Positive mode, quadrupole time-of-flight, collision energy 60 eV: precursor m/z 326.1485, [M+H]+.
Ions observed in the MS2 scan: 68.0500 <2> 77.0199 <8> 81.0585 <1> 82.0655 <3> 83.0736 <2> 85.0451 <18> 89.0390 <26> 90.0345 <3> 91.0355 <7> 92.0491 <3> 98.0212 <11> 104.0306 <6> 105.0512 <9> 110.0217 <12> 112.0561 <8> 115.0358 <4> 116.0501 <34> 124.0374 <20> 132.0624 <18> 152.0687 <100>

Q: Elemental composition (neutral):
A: C16H18F3N3O
Q: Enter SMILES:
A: CC(=O)N1CC(NCc2ccc(C#N)cc2)CCC1C(F)(F)F
